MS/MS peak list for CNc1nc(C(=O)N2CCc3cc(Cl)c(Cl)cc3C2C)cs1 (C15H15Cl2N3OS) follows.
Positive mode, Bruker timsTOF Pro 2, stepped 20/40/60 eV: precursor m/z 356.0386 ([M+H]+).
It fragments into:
83.9912:5[C3H2NS+] 113.0174:11[C4H5N2S+] 129.0703:4[C10H9+] 141.0124:100[C5H5N2OS+] 164.0391:3[C10H9Cl+] 199.0085:3 356.0393:61[C15H16Cl2N3OS+]
